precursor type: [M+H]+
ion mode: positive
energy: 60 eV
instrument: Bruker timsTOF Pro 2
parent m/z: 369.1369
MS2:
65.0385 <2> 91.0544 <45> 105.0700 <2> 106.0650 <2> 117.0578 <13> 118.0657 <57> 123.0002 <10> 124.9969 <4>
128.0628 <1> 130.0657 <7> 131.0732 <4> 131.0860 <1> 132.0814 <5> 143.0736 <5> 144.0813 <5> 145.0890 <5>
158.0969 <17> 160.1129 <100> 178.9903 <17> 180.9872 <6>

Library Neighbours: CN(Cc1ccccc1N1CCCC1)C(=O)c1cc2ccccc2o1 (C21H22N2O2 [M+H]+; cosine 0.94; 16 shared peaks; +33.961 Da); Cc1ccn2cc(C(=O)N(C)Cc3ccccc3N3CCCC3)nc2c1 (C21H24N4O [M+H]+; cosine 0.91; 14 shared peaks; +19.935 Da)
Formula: C21H21ClN2O2
Fragments: 178.9903 C9H4ClO2+; 160.1129 C11H14N+; 158.0969 C11H12N+; 130.0657 C9H8N+; 123.0002 C7H4Cl+; 118.0657 C8H8N+; 117.0578 C8H7N+; 91.0544 C7H7+
Smiles: CN(Cc1ccccc1N1CCCC1)C(=O)c1cc2cc(Cl)ccc2o1
